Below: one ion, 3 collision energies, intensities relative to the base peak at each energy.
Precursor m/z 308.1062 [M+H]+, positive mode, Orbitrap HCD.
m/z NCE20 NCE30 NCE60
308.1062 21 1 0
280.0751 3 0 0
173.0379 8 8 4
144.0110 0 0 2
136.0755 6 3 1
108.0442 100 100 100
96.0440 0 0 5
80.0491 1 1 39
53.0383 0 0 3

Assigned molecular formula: C14H17N3O3S
Assigned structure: CCOc1ncccc1CN(C)S(=O)(=O)c1cccnc1
Identity: N-[(2-ETHOXYPYRIDIN-3-YL)METHYL]-N-METHYLPYRIDINE-3-SULFONAMIDE
